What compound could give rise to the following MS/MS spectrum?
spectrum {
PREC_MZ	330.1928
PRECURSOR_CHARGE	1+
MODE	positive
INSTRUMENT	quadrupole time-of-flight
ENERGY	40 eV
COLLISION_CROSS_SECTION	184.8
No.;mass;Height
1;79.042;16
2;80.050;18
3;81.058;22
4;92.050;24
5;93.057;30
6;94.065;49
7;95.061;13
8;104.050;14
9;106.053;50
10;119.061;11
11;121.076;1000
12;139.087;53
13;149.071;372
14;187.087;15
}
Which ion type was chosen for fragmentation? [M+H]+
From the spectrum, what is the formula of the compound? C17H23N5O2
What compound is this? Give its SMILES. CN(C)c1ccc(C(=O)N2CC(CO)C(c3cnn(C)c3)C2)nc1
